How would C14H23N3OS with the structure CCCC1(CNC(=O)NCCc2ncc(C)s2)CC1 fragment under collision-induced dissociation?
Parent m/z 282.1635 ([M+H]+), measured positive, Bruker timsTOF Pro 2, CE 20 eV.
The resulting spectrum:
97.101 Th / 3 C7H13+
114.038 Th / 5 C5H8NS+
114.128 Th / 5 C7H16N+
126.038 Th / 10 C6H8NS+
143.064 Th / 39 C6H11N2S+
157.135 Th / 4 C8H17N2O+
169.044 Th / 100 C7H9N2OS+
171.040 Th / 5
282.163 Th / 5 C14H24N3OS+
